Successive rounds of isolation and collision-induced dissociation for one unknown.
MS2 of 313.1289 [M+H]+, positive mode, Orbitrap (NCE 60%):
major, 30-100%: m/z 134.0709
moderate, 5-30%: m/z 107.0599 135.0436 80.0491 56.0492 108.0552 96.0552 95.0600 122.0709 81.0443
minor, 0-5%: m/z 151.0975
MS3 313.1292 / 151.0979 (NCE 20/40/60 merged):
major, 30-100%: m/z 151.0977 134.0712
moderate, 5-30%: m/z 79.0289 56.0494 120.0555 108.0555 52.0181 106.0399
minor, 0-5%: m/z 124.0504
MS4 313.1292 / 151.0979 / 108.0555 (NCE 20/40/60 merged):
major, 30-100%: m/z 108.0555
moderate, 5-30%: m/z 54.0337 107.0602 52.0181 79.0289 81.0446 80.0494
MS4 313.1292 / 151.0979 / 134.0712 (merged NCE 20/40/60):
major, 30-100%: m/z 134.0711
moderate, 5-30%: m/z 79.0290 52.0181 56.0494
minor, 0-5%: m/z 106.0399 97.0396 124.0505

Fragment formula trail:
C16H17N4O3+, minus C9H6O3 gives C7H11N4+, minus C2H5N gives C5H6N3+
C16H17N4O3+, minus C9H6O3 gives C7H11N4+, minus H3N gives C7H8N3+
Formula	C16H16N4O3
Smiles	O=C(Cc1ccc2c(c1)OCO2)N1CC(Nc2ccncn2)C1
